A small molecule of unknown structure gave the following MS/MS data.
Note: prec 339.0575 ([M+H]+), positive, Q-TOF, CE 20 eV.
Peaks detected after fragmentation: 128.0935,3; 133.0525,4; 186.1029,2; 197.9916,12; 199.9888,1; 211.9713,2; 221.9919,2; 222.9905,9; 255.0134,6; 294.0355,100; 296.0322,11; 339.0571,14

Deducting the [M+H]+ adduct from the precursor gives 339.0575 - 1.0073 = 338.0502 Da.
Elemental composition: C12H15BrN6O, +3.4 ppm, RDBE 8.
Can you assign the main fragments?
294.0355 C11H13BrN5+, loss of formamide (or NH3 + CO) (CH3NO)
255.0134 C10H12BrN2O+, loss of C2H4N4
197.9916 C8H9BrN+, loss of C4H7N5O
Fragment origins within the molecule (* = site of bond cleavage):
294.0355 *C(c1cccc(Br)c1)N(C)Cc1nnn(C)n1
255.0134 *CN(C)C(C(N)=O)c1cccc(Br)c1
197.9916 *C(c1cccc(Br)c1)N(*)C
Final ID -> CN(Cc1nnn(C)n1)C(C(N)=O)c1cccc(Br)c1 | C12H15BrN6O
